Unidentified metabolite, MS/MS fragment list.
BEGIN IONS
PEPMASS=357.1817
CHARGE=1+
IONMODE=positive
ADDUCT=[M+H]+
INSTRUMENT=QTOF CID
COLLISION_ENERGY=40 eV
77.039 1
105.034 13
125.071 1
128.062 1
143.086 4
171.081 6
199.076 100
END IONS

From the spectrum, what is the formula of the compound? C20H24N2O4. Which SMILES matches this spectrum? COCC(=O)N1CCN(C(=O)c2c(-c3ccccc3)oc(C)c2C)CC1.
